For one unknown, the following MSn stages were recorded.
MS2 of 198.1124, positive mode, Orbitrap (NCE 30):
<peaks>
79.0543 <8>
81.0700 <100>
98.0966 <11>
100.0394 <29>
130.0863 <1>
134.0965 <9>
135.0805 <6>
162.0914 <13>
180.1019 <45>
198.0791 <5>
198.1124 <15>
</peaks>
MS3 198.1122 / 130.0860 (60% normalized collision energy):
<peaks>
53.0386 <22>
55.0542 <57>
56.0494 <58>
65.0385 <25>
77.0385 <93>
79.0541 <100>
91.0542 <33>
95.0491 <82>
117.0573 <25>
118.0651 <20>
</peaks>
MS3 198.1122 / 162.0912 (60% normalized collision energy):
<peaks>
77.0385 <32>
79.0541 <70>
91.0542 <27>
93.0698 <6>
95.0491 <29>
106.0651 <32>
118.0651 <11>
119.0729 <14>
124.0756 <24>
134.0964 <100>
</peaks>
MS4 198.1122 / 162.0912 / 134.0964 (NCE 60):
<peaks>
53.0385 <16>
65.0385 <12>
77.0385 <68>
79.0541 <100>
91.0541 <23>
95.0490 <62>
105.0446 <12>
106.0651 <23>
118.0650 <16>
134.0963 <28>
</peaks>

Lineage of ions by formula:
C10H16NO3+, minus H4O2 gives C10H12NO+, minus CO gives C9H12N+
{"adduct": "[M+H]+", "formula": "C10H15NO3", "smiles": "CC(C)(C)c1cnc(CCC(=O)O)o1"}
